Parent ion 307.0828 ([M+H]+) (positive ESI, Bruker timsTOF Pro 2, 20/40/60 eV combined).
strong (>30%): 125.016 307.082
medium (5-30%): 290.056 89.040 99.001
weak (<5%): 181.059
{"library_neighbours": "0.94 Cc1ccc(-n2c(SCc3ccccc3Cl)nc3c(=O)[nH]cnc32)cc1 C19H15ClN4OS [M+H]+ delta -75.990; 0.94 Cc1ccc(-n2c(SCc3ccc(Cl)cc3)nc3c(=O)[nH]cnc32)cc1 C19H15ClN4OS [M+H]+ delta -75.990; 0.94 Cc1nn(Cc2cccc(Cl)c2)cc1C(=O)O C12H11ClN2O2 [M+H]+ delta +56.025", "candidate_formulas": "C13H14ClF3N2O (+2.8 ppm), C14H7FN8 (-7.3 ppm), C14H9F3N4O (+8.7 ppm); 65 CHNOPSFCl formulas within 10 ppm", "formula": "C13H14ClF3N2O", "fragments": "290.056 C13H12ClF3NO+", "rdbe": "6", "smiles": "NC(=O)C1CN(Cc2cccc(Cl)c2)CC1C(F)(F)F", "name": "(3S,4S)-1-[(3-chlorophenyl)methyl]-4-(trifluoromethyl)pyrrolidine-3-carboxamide"}
